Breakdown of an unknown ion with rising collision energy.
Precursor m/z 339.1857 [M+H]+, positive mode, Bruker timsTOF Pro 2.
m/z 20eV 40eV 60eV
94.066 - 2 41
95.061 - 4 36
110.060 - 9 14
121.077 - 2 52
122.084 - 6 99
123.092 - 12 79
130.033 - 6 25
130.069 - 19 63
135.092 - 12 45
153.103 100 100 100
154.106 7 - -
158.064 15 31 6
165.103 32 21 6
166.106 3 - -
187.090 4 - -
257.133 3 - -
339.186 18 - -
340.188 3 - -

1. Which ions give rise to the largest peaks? 165.103 C9H13N2O+, 158.064 C7H12NOS+, 153.103 C8H13N2O+, 135.092 C8H11N2+, 130.069 C6H12NS+, 130.033 C5H8NOS+, 123.092 C7H11N2+, 122.084 C7H10N2+
2. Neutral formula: C16H26N4O2S
3. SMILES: CSC1CCN(C(=O)NCC2CCOC2c2ccnn2C)CC1
